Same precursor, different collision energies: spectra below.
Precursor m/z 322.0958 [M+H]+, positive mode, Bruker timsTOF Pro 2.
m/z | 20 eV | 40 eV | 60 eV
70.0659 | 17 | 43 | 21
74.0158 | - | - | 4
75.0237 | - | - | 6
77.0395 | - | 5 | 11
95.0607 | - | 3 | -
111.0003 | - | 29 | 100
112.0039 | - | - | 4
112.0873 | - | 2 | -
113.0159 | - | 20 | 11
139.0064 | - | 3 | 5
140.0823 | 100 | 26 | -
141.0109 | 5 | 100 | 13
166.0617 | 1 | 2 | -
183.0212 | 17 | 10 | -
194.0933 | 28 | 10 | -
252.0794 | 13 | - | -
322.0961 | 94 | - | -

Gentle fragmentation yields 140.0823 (C6H10N3O+) as the main ion, while stronger fragmentation makes 111.0003 (C6H4Cl+) the main ion.
Question: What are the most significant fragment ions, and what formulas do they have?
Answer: 252.0794 C13H15ClNO2+, 194.0933 C9H12N3O2+, 183.0212 C9H8ClO2+, 141.0109 C7H6ClO+, 140.0823 C6H10N3O+, 113.0159 C6H6Cl+, 111.0003 C6H4Cl+, 77.0395 C6H5+
Question: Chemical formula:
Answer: C15H16ClN3O3
Question: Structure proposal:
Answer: O=C(CCOc1cccc(Cl)c1)N1CCCC1c1ncon1
